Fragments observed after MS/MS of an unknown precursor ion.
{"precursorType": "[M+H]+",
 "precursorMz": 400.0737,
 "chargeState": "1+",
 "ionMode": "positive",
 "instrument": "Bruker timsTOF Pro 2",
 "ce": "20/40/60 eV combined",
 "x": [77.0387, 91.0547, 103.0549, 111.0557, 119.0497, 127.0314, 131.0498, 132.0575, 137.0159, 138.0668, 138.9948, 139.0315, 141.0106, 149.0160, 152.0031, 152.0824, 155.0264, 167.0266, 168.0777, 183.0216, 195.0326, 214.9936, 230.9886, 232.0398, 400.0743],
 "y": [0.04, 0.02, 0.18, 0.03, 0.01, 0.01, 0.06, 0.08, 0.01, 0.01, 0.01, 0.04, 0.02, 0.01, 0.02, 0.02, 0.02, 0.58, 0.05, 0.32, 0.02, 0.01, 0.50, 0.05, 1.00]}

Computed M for [M+H]+: 400.0737 - 1.0073 = 399.0664
Taking C16H18ClN3O5S from the 207 candidates at 10 ppm (+2.1 ppm error, RDBE 9).
Given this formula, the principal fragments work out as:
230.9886 C9H8ClO3S+, loss of C7H11N3O2
139.0315 C8H8Cl+, loss of C8H11N3O5S
131.0498 C9H7O+, loss of C7H12ClN3O4S
103.0549 C8H7+, loss of C8H12ClN3O5S
77.0387 C6H5+, loss of C10H14ClN3O5S; phenyl
Substructure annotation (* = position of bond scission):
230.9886 *S(=O)(=O)c1cc(Cl)c2c(c1)CC(C)O2
131.0498 *c1cc(*)c2c(c1)CC(C)O2
Annotation: Cc1nnc(C2CN(S(=O)(=O)c3cc(Cl)c4c(c3)CC(C)O4)CCO2)o1, C16H18ClN3O5S
Stereochemistry: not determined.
